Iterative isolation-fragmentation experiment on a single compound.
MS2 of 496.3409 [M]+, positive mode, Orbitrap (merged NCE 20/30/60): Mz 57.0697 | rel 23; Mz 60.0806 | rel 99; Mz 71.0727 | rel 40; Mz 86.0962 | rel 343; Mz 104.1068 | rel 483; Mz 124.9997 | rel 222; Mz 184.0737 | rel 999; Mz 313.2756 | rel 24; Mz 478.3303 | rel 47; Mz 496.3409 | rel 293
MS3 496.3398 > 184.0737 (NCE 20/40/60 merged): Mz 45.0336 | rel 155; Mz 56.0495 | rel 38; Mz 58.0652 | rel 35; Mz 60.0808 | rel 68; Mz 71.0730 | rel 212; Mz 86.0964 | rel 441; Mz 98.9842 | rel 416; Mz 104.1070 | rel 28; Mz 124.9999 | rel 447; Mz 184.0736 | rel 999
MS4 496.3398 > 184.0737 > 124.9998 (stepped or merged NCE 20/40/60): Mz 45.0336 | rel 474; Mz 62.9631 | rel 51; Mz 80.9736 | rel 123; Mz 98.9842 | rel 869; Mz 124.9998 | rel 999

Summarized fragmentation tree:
C24H51NO7P+ -(C19H36O3)-> C5H15NO4P+ -(C3H9N)-> C2H6O4P+
{"formula": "C24H51NO7P+", "class": "Lipids and lipid-like molecules > Glycerophospholipids > Glycerophosphocholines", "name": "1-Palmitoyl-sn-glycero-3-phosphocholine", "smiles": "CCCCCCCCCCCCCCCC(=O)OCC(O)COP(=O)(O)OCC[N+](C)(C)C"}
